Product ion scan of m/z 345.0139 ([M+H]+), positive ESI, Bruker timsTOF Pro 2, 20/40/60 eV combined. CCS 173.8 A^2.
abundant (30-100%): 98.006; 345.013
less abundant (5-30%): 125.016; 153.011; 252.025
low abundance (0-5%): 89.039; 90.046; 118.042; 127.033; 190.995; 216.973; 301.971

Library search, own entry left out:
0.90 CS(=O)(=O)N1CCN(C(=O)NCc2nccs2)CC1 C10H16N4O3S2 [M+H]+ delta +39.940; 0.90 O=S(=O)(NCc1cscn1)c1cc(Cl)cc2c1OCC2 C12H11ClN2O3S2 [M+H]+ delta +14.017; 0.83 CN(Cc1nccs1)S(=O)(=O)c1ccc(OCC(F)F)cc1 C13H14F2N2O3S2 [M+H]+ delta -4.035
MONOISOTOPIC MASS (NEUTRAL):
344.0056
Formula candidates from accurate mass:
C12H5FN8S2 (+1.0 ppm), C13H13ClN2O3S2 (+2.9 ppm), C14H3F3N6S (-7.5 ppm), C10H9ClN6O4S (-8.2 ppm), C10H15Cl2N2O5P (-8.5 ppm); 141 CHNOPSFCl formulas within 10 ppm
Formula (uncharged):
C13H13ClN2O3S2
Which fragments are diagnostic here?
125.016 = chlorobenzyl
Inferred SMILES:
CN(Cc1nccs1)S(=O)(=O)c1cc(Cl)cc2c1OCC2
